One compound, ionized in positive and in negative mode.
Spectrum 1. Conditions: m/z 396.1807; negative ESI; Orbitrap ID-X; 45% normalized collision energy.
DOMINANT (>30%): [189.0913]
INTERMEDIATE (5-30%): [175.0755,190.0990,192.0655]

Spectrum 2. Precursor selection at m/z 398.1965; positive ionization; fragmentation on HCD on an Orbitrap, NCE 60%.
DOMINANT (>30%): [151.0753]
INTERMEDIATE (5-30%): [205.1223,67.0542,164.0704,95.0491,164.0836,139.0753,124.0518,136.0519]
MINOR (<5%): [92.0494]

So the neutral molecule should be 397.1880 from 396.1807 as [M-H]-; 397.1892 from 398.1965 as [M+H]+.
1. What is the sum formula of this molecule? C23H27NO5
2. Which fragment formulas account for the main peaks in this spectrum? from the [M-H]- precursor, 192.0655 C10H10NO3-; 190.0990 C12H14O2-; 189.0913 C12H13O2-; 175.0755 C11H11O2-
3. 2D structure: c1(OC)cc(C2(C(=O)Nc3ccc(C(=O)OCC)cc3)CCCC2)ccc1OC
